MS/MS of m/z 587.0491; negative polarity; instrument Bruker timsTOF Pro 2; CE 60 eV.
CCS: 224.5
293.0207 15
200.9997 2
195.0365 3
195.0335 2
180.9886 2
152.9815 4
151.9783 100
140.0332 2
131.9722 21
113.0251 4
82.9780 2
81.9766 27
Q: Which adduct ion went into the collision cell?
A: [2M-H]-
Q: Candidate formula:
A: C10H9F3N2O3S
Q: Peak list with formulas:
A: 151.9783 C4HF3NS-, 131.9722 C4F2NS-
Q: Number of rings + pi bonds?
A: 6
Q: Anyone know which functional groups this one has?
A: carboxylic acid, amide, thiazole, trifluoromethyl
Q: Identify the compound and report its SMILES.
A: O=C(O)C1CC1C(=O)NCc1nc(C(F)(F)F)cs1
Q: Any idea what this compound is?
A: 2-({[4-(trifluoromethyl)-1,3-thiazol-2-yl]methyl}carbamoyl)cyclopropane-1-carboxylic acid
